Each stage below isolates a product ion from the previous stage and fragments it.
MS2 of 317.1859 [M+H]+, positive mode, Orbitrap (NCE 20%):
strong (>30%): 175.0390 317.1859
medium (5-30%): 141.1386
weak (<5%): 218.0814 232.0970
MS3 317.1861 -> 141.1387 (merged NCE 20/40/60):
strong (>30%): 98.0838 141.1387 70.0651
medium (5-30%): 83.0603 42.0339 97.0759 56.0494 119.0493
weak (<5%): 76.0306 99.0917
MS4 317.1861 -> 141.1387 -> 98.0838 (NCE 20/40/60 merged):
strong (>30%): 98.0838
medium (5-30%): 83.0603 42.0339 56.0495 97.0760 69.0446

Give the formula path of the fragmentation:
C18H25N2O3+ -(C10H8O3)-> C8H17N2+ -(C3H7)-> C5H10N2+
formula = C18H24N2O3
smiles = C1C(C(C)C)N(C(=O)c2coc3ccc(OC)cc23)CCN1C
